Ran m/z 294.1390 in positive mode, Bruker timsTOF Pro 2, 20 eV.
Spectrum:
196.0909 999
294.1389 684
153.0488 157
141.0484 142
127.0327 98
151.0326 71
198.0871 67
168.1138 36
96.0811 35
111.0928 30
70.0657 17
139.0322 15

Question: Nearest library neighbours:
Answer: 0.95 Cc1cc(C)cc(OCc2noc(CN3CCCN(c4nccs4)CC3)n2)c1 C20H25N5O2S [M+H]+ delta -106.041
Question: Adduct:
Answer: [M+H]+
Question: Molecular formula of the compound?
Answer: C13H19N5OS
Question: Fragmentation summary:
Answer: 196.0909 C9H14N3S+; 168.1138 C8H14N3O+; 153.0488 C7H9N2S+; 151.0326 C7H7N2S+; 141.0484 C6H9N2S+; 127.0327 C5H7N2S+; 111.0928 C6H11N2+; 96.0811 C6H10N+
Question: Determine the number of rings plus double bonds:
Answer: 7
Question: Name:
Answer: 1-[(5-ethyl-1,2,4-oxadiazol-3-yl)methyl]-4-(1,3-thiazol-2-yl)-1,4-diazepane
Question: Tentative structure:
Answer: CCc1nc(CN2CCCN(c3nccs3)CC2)no1
